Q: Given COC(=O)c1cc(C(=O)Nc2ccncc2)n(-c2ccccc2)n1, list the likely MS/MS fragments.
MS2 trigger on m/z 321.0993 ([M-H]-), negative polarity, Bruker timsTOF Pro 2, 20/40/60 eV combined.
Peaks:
|| Ion m/z || I(rel) || assignment ||
|| 116.051 || 100 ||  ||
|| 201.067 || 20 || C11H9N2O2- ||
|| 202.065 || 7 ||  ||
|| 321.100 || 15 || C17H13N4O3- ||
CCS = 180.8
